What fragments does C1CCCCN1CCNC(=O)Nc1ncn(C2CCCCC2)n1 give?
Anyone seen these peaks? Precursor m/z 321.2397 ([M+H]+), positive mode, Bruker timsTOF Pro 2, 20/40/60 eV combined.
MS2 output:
85.0522 2 C2H5N4+
111.0309 44 C3H3N4O+
112.1131 14 C7H14N+
129.1394 10 C7H17N2+
154.0731 23 C5H8N5O+
155.1186 3 C8H15N2O+
193.1090 9 C9H13N4O+
236.1514 26 C11H18N5O+
321.2415 100 C16H29N6O+
